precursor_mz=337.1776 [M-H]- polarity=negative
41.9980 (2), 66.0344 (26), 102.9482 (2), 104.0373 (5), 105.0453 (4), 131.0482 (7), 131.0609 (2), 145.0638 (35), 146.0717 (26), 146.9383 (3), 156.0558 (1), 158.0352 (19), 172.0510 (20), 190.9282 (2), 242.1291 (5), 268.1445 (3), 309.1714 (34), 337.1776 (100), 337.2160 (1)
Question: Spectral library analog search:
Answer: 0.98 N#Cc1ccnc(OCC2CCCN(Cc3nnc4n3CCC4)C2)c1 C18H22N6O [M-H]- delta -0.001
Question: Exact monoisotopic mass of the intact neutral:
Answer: 338.1855
Question: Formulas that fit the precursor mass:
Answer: C18H22N6O (-1.9 ppm), C15H31O6P (-2.8 ppm), C15H31FN2OS2 (-3.9 ppm), C12H27ClN6O3 (+4.6 ppm); 18 CHNOPSFCl formulas within 5 ppm
Question: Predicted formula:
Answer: C18H22N6O
Question: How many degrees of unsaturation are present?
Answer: 11
Question: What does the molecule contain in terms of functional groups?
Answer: amide, benzene ring
Question: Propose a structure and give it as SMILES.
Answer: Cc1nnnn1-c1cccc(NC(=O)C(CC(C)C)n2cccc2)c1
Question: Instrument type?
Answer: Orbitrap ID-X
Question: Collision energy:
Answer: merged NCE 20/30/60
